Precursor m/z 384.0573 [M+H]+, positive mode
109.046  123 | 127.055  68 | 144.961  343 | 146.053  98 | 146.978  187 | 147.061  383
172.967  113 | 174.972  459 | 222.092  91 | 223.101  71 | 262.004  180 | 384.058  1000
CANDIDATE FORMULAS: C18H16Cl2FNO3 (+2.3 ppm), C15H12F6NO2P (-2.5 ppm), C16H18ClN3O2S2 (-7.5 ppm); 175 CHNOPSFCl formulas within 10 ppm
FORMULA: C18H16Cl2FNO3
PRECURSOR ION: C18H17Cl2FNO3+
DIAGNOSTIC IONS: 109.046 = fluorobenzyl
SMILES: O=C(COc1ccc(Cl)c(Cl)c1)N1CC(O)CC1c1cccc(F)c1
INSTRUMENT: Bruker timsTOF Pro 2
COLLISION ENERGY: stepped 20/40/60 eV
CCS: 191.0
